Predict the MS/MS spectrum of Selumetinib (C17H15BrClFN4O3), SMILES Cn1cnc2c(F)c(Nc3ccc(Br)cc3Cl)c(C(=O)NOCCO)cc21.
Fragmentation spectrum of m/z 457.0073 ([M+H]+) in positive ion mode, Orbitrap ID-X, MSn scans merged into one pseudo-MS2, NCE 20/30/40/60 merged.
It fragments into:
#m/z (Th),I,Ion
123.0352,0.11,
125.0026,0.19,
150.0461,0.42,
165.0697,0.67,
176.9101,0.21,
203.9210,0.27,C6H4BrClN+
238.0771,0.08,C14H9FN3+
259.0065,0.13,
282.0912,0.10,
286.0177,0.08,
301.0412,1.00,
344.9809,0.09,
361.0091,0.26,C15H11BrFN4O+
379.9596,0.08,C15H9BrClFN3O+
394.9709,0.37,C15H10BrClFN4O+
457.0075,0.28,C17H16BrClFN4O3+
